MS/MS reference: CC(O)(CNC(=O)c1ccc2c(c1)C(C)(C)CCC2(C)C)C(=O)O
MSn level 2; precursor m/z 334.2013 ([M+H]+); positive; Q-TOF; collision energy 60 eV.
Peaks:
91.055 44
116.062 40 C9H8+
117.070 28 C9H9+
129.070 34 C10H9+
130.078 28 C10H10+
131.086 71 C10H11+
143.086 31 C11H11+
145.101 48 C11H13+
157.101 69 C12H13+
172.125 100 C13H16+
200.120 27 C14H16O+
215.144 61 C15H19O+
Collision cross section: 189.0
